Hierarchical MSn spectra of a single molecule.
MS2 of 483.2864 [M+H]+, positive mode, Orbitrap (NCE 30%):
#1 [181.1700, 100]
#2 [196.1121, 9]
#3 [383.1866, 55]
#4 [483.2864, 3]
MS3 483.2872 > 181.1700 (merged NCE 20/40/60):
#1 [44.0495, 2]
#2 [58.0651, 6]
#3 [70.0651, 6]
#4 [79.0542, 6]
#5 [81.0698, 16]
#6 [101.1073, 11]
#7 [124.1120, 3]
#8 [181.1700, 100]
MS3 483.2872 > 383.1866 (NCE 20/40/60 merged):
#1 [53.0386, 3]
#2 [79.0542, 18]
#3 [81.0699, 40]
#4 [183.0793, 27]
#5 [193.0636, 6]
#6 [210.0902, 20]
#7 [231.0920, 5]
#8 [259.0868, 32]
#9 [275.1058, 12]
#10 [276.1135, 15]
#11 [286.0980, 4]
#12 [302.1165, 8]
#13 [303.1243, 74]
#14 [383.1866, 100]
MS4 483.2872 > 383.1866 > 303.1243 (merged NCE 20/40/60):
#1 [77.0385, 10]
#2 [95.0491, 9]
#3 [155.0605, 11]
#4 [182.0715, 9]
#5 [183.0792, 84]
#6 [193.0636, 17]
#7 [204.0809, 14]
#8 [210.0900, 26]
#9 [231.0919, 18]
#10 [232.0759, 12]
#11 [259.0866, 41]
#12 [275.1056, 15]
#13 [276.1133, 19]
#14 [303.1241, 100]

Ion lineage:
C29H35N6O+ -(C18H14N4O)-> C11H21N2+
C29H35N6O+ -(C5H12N2)-> C24H23N4O+ -(C6H8)-> C18H15N4O+
Anyone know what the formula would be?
C29H34N6O
Compound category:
Benzenoids > Benzene and substituted derivatives > Diphenylethers
Propose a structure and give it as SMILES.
CN1CCN(C2CCC(n3cc(-c4ccc(Oc5ccccc5)cc4)c4c(N)ncnc43)CC2)CC1
